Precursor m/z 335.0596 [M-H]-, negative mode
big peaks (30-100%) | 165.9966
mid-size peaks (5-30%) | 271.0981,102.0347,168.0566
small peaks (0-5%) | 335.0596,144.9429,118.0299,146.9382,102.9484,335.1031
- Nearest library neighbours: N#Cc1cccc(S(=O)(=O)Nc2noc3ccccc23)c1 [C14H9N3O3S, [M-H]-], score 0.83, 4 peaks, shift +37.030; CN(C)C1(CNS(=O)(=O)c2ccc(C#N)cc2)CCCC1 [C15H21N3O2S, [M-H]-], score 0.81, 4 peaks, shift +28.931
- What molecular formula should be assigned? C17H12N4O2S
- Moieties: aniline nitrogen, nitrile, sulfonamide, benzene ring, indole
- Please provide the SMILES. Cc1ccc(NS(=O)(=O)c2cccc(C#N)c2)c2[nH]cc(C#N)c12
- Instrument: Orbitrap ID-X
- CE: NCE 30
